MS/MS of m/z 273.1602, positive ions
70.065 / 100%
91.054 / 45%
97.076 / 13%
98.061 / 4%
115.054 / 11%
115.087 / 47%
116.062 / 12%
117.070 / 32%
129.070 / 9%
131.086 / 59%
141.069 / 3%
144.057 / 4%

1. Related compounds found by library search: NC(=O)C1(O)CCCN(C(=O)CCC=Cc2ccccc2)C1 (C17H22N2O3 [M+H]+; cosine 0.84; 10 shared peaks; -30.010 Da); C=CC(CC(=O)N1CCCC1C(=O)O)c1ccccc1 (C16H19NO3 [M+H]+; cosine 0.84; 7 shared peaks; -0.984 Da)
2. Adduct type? [M+H]+
3. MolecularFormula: C16H20N2O2
4. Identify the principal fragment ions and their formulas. 131.086 C10H11+, 117.070 C9H9+, 116.062 C9H8+, 115.087 C5H11N2O+, 115.054 C9H7+, 97.076 C5H9N2+, 91.054 C7H7+, 70.065 C4H8N+
5. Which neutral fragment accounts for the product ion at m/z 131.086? C6H10N2O2
6. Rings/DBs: 8
7. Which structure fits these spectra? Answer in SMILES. O=C(CC1CC1c1ccccc1)NC1CCCNC1=O
8. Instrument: Bruker timsTOF Pro 2
9. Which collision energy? 40 eV
10. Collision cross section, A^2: 160.7
